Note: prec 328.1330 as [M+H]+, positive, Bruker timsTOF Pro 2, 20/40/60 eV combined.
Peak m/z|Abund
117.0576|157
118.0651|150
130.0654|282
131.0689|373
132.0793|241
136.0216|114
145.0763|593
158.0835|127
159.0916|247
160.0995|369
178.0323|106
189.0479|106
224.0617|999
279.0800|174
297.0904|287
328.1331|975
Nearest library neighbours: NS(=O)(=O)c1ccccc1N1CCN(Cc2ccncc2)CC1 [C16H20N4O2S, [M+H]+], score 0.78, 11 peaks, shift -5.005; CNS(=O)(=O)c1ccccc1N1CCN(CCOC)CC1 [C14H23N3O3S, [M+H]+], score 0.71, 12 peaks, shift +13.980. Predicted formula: C14H21N3O4S. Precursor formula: C14H22N3O4S+. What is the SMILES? c1ccc(S(=O)(=O)NC)c(N2CCN(C(C)C(=O)O)CC2)c1.
